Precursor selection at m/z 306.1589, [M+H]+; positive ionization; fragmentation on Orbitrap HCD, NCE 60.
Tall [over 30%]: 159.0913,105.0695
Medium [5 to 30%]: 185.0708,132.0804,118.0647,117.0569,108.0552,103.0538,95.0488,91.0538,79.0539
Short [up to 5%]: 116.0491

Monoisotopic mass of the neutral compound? 305.1528
Candidate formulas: C14H19F4N3 (+0.4 ppm), C8H21F2N5O5 (+1.8 ppm), C9H17F2N9O (-2.6 ppm), C19H19N3O (-3.9 ppm); 10 CHNOPSFCl formulas within 5 ppm
Give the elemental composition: C19H19N3O
Major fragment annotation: 185.0708 C11H9N2O+, 159.0913 C10H11N2+, 118.0647 C8H8N+, 117.0569 C8H7N+, 105.0695 C8H9+, 103.0538 C8H7+, 91.0538 C7H7+, 79.0539 C6H7+
Can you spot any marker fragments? 91.0538 = benzyl/tropylium
Total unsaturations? 12
SMILES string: Cc1cc(C(=O)NC(C)c2ccccc2)n(-c2ccccc2)n1
